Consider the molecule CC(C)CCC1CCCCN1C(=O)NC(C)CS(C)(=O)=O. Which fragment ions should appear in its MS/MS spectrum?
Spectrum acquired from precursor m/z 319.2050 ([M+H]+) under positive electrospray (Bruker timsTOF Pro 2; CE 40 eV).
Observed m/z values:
83.086 449 C6H11+
84.081 226 C5H10N+
95.086 214 C7H11+
98.061 289 C5H8NO+
112.076 851 C6H10NO+
126.092 965 C7H12NO+
140.108 398 C8H14NO+
182.155 999 C11H20NO+
Ion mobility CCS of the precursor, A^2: 176.1
